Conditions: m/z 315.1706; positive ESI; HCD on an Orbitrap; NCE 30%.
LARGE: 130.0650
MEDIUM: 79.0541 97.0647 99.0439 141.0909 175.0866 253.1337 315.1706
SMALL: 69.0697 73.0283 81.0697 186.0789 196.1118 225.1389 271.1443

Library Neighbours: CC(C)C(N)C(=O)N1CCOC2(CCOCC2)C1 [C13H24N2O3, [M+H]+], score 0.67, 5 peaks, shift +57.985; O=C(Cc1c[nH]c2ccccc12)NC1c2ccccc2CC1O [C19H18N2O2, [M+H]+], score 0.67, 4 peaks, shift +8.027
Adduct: [M+H]+
Candidate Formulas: C18H22N2O3 (+0.9 ppm), C13H25F3N2OS (-2.1 ppm), C14H26F3O2P (+3.4 ppm), C12H23N6O2P (+4.2 ppm); 19 CHNOPSFCl formulas within 5 ppm
Formula: C18H22N2O3
Fragments: 253.1337 C16H17N2O+; 225.1389 C15H17N2+; 175.0866 C10H11N2O+; 141.0909 C8H13O2+; 130.0650 C9H8N+; 99.0439 C5H7O2+; 97.0647 C6H9O+; 79.0541 C6H7+
Smiles: C(C(=O)NC1CCC2OCCOC2C1)n1ccc2ccccc21
